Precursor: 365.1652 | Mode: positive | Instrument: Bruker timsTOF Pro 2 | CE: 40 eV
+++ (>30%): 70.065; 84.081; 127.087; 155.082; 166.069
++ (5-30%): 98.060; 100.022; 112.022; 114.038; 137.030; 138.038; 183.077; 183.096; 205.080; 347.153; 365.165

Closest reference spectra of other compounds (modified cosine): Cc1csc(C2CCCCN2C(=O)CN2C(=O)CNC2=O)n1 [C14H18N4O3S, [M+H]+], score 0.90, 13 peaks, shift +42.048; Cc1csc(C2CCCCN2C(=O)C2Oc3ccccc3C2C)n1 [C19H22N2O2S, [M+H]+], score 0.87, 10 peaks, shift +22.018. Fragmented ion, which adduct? [M+H]+. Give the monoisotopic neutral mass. 364.1569. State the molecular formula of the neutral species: C17H24N4O3S. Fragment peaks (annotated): 166.069 C9H12NS+, 155.082 C7H11N2O2+, 127.087 C6H11N2O+. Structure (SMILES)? CCC1(C)NC(=O)N(CC(=O)N2CCCCC2c2nc(C)cs2)C1=O. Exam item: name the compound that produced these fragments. 5-ethyl-5-methyl-3-{2-[2-(4-methyl-1,3-thiazol-2-yl)piperidin-1-yl]-2-oxoethyl}imidazolidine-2,4-dione.
